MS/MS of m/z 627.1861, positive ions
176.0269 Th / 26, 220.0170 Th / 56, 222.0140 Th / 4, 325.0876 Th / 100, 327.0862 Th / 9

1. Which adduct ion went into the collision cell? [2M+Na]+
2. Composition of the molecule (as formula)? C17H18O3S
3. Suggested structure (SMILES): Cc1ccc(CS(=O)Cc2cccc3c2OCCO3)cc1
4. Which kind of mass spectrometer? Bruker timsTOF Pro 2
5. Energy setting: 40 eV
6. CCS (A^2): 236.2
